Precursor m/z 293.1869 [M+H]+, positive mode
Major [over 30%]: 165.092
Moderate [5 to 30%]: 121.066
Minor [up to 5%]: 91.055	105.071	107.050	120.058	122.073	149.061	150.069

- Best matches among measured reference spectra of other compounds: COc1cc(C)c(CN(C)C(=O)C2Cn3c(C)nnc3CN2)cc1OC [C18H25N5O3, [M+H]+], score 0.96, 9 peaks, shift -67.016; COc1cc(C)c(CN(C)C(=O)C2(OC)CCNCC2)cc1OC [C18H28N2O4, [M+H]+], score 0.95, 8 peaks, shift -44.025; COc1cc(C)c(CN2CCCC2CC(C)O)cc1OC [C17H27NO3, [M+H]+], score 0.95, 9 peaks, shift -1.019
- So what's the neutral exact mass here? 292.1787
- Candidate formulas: C16H24N2O3 (+3.2 ppm), C14H26F2N2S (+3.9 ppm), C11H25ClN6O (+6.1 ppm); 14 CHNOPSFCl formulas within 10 ppm
- What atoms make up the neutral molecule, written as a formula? C16H24N2O3
- Which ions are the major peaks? 165.092 C10H13O2+, 121.066 C8H9O+, 107.050 C7H7O+
- In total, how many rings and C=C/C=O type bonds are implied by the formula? 6
- Which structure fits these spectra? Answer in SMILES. COc1cc(C)c(CN(C)C(=O)C2CCNC2)cc1OC
- Which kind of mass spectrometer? Bruker timsTOF Pro 2
- CE: stepped 20/40/60 eV
- CCS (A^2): 175.2
